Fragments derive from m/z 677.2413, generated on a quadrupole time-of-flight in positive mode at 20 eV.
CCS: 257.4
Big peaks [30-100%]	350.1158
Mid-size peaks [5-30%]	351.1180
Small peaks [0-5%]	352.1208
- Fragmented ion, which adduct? [2M+Na]+
- Which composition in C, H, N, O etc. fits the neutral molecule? C14H21N3O4S
- State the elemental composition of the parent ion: C28H42N6NaO8S2+
